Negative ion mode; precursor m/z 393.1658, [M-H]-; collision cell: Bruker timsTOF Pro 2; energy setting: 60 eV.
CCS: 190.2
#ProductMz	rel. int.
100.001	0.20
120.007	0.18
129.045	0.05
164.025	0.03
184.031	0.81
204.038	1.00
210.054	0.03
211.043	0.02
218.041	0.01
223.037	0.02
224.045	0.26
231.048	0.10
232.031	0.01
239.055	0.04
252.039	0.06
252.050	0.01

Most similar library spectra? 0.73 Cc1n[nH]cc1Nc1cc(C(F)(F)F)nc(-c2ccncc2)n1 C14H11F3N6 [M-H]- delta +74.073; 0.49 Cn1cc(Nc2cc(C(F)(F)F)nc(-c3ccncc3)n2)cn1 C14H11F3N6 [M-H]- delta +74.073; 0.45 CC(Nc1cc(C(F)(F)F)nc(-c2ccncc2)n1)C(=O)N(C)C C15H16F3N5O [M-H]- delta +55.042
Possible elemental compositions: C18H21F3N6O (+0.5 ppm), C15H23ClN10O (-3.6 ppm), C14H30Cl2F2N4O2 (+4.3 ppm), C20H30ClF3S (+5.6 ppm), C17H31ClN2O4S (+9.6 ppm); 108 CHNOPSFCl formulas within 10 ppm
Formula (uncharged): C18H21F3N6O
Assigned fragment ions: 239.055 C10H6F3N4-; 231.048 C11H5F2N4-; 224.045 C10H5F3N3-; 204.038 C10H4F2N3-; 184.031 C10H3FN3-
Top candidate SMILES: c1ncccc1-c1nc(NCC(=O)N2CCN(CC)CC2)cc(C(F)(F)F)n1
